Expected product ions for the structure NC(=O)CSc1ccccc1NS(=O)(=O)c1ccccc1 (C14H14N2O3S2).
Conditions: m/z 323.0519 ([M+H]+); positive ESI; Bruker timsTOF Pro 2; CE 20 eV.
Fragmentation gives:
MAJOR (over 30%): [93.0580	141.0017	165.0256	182.0517]
MODERATE (5 to 30%): [77.0391	149.0709	184.0473]
MINOR (up to 5%): [167.0223	306.0250	323.0522]
